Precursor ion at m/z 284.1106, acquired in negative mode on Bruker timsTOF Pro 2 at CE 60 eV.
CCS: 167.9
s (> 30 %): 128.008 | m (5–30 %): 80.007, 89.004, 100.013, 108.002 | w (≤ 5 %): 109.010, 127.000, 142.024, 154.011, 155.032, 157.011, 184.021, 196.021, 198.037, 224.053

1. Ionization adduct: [M-H]-
2. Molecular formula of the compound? C14H17F2NO3
3. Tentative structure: O=C(c1cc(F)c(O)c(F)c1)N1CCCC1CCCO
4. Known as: 2,6-difluoro-4-[2-(3-hydroxypropyl)pyrrolidine-1-carbonyl]phenol
